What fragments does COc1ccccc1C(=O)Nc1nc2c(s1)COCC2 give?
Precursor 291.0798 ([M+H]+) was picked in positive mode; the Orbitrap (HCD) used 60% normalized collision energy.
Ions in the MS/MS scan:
53.0384 25
77.0383 38 C6H5+
79.0539 90 C6H7+
92.0254 55 C6H4O+
95.0488 377 C6H7O+
105.0332 21 C7H5O+
105.0444 71
135.0437 999 C8H7O2+
